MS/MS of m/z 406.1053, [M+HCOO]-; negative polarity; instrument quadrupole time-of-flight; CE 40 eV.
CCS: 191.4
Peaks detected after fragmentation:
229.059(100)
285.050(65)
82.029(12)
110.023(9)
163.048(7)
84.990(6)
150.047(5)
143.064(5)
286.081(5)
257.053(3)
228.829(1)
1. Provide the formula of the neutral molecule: C15H15F4N3O3
2. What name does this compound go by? 3-fluoro-N-{2-oxo-1-[3-(trifluoromethoxy)phenyl]pyrrolidin-3-yl}azetidine-1-carboxamide
3. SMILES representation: C1C(F)CN1C(=O)NC1CCN(c2cccc(OC(F)(F)F)c2)C1=O
